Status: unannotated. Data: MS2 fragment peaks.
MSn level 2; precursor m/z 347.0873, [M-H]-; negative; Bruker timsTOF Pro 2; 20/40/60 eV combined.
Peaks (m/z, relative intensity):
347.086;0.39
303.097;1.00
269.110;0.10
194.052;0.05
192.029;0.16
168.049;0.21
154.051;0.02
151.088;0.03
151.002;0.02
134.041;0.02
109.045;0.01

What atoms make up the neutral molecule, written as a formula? C17H17FN2O3S. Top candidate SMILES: O=C(O)C1CCCCN1C(=O)c1cnc(Cc2ccc(F)cc2)s1. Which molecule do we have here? (2R)-1-{2-[(4-fluorophenyl)methyl]-1,3-thiazole-5-carbonyl}piperidine-2-carboxylic acid.
